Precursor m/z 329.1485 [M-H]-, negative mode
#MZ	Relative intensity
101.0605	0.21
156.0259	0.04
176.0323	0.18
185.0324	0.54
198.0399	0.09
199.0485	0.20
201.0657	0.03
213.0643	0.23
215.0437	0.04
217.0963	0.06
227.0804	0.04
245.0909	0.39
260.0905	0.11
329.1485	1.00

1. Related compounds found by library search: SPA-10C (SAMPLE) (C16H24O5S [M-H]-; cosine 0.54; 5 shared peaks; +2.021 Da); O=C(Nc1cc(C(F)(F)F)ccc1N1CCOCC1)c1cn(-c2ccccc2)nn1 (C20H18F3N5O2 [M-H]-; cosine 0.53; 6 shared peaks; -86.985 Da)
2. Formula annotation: C16H21F3N2O2
3. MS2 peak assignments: 245.0909 C11H12F3N2O-, 213.0643 C10H8F3N2-, 185.0324 C8H4F3N2-
4. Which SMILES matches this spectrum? CC(C)CC(=O)Nc1cc(C(F)(F)F)ccc1N1CCOCC1
5. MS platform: Orbitrap ID-X
6. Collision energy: merged NCE 20/30/60
